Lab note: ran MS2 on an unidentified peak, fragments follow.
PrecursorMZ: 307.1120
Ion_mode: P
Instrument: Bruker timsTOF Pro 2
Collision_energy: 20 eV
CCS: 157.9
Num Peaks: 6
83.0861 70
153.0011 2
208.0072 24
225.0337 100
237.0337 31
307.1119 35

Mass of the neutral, [M+H]+ basis: 307.1120 - 1.0073 = 306.1047 Da
Formula: C15H18N2O3S, +3.0 ppm, RDBE 8 (one of 53 candidates at 10 ppm).
Explained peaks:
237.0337 C10H9N2O3S+, loss of C5H10
225.0337 C9H9N2O3S+, loss of C6H10
208.0072 C9H6NO3S+, loss of C6H13N
83.0861 C6H11+, loss of C9H8N2O3S
Fragment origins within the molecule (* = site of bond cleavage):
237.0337 *CN(*)S(=O)(=O)c1ccccc1-c1ccno1
225.0337 *N(*)S(=O)(=O)c1ccccc1-c1ccno1
208.0072 *S(=O)(=O)c1ccccc1-c1ccno1
83.0861 *CCCC(*)(C)C
The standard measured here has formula C15H18N2O3S and structure CC1(C)CCCN1S(=O)(=O)c1ccccc1-c1ccno1.
